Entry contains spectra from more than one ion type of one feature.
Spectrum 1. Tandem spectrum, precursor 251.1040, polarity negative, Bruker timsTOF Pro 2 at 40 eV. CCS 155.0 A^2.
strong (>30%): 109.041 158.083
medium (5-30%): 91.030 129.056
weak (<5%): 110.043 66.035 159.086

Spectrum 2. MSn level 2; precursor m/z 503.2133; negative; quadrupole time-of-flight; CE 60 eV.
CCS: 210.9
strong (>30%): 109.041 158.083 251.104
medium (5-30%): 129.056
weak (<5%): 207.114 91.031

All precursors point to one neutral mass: 252.1113 from 251.1040 as [M-H]-, 252.1103 from 503.2133 as [2M-H]-.
- Which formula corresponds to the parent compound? C12H16N2O4
- Fragmentation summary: from the [M-H]- precursor, 158.083 C7H12NO3-; 129.056 C6H9O3-; 109.041 C5H5N2O-; 91.030 C5H3N2-
- Resolved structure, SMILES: C1COCCC1(CNC(=O)c1ccc[nH]1)C(=O)O
- Putative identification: 4-{[(1H-pyrrol-2-yl)formamido]methyl}oxane-4-carboxylic acid
